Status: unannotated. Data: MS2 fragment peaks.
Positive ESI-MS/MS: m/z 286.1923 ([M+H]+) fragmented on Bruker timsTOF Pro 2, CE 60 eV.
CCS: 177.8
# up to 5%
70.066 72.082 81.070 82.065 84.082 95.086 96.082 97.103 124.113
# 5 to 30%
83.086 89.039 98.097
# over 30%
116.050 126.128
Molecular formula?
C17H23N3O
Structure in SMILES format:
CC1CCC(C)N(CC(=O)NCc2ccc(C#N)cc2)C1
State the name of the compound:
N-[(4-cyanophenyl)methyl]-2-(2,5-dimethylpiperidin-1-yl)acetamide
